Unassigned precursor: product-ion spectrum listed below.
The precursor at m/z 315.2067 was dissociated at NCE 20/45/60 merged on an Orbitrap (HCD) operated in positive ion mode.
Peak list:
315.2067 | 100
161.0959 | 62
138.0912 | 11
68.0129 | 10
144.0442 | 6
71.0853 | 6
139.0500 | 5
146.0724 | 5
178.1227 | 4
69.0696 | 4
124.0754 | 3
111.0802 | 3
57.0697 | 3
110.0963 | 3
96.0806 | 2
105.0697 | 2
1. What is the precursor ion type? [M+H]+
2. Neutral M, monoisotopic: 314.1994
3. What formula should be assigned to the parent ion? C19H27N2O2+
4. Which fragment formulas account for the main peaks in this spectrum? 161.0959 C11H13O+, 144.0442 C9H6NO+, 138.0912 C8H12NO+, 71.0853 C5H11+, 68.0129 C3H2NO+
5. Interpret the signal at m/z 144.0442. C9H6NO+
6. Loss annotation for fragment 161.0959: C8H14N2O
7. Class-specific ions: 57.0697 = butyl cation
8. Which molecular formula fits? C19H26N2O2
9. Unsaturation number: 8
10. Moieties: amide, ketone, benzene ring
11. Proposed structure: CC1(C)CC(=O)C=C(NNC(=O)c2ccc(C(C)(C)C)cc2)C1
